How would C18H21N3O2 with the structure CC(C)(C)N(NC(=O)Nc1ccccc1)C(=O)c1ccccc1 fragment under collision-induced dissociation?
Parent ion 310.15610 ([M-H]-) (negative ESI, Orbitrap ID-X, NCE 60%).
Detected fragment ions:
41.99803,12 <CNO-> | 57.00883,18 <CHN2O-> | 92.04992,82 <C6H6N-> | 120.04482,3 <C7H6NO-> | 121.02886,32 | 134.04778,43 <C7H6N2O-> | 135.05568,100 <C7H7N2O-> | 149.09651,6 | 157.07616,3 <C10H9N2-> | 175.08705,10 <C10H11N2O-> |
191.11809,29 <C11H15N2O-> | 196.07553,4
